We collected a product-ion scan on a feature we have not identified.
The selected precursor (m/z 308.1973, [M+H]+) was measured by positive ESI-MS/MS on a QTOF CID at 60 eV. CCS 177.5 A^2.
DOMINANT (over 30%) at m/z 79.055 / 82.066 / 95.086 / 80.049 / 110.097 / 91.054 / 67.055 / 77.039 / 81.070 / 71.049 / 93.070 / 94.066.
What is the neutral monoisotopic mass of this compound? 307.1896
Molecular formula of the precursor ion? C16H26N3O3+
For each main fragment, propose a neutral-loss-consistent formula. 110.097 C7H12N+, 95.086 C7H11+, 91.054 C7H7+, 82.066 C5H8N+, 80.049 C5H6N+, 79.055 C6H7+, 77.039 C6H5+, 67.055 C5H7+
Assignment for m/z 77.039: C6H5+
Determine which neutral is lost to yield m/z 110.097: C9H14N2O3
Assigned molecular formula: C16H25N3O3
Rings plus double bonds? 6
What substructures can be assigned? tertiary amine
Annotated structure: CCc1noc(COC2CN(C3CCOC4(CCC4)C3)C2)n1
